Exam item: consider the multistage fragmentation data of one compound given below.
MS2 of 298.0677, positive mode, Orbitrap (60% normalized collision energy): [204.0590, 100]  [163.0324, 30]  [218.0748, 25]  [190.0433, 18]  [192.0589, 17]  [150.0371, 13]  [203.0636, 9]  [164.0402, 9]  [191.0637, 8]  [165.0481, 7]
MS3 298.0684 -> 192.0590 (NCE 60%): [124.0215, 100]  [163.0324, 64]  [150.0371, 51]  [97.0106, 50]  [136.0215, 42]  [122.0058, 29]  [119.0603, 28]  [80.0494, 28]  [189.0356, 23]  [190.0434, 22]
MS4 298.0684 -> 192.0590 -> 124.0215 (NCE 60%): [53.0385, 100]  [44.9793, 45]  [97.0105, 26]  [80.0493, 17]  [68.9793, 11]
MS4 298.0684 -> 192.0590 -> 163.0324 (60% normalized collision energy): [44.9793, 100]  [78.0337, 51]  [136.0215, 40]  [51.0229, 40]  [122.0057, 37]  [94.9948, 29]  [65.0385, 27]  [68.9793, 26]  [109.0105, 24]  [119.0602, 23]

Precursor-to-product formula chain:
C12H16N3O2S2+ -(C3H6O2S)-> C9H10N3S+ -(CH3N)-> C8H7N2S+
Adduct	[M+H]+
Formula	C12H15N3O2S2
Name	1-{2,5-dimethylthieno[2,3-d]pyrimidin-4-yl}-3-methanesulfonylazetidine
Smiles	Cc1nc(N2CC(S(C)(=O)=O)C2)c2c(C)csc2n1
